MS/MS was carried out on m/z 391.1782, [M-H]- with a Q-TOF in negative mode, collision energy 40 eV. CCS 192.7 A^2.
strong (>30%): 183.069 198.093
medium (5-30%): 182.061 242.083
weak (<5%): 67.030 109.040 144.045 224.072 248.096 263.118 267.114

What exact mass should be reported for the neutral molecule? 392.1848
Lost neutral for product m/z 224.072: C8H13N3O
Predicted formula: C22H24N4O3
What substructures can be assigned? amide, methoxy, aniline nitrogen, benzene ring, morpholine, pyrazole
Candidate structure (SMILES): N1(C(=O)c2ccccc2Nc2cccc(OC)c2)CCOC(Cn2cccn2)C1
